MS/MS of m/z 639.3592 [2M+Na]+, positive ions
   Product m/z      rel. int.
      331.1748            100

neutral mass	308.1848
formula	C15H24N4O3
fragments	331.1748 C15H24N4NaO3+
rdbe	6
instrument	Bruker timsTOF Pro 2
collision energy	40 eV
ccs	265.7
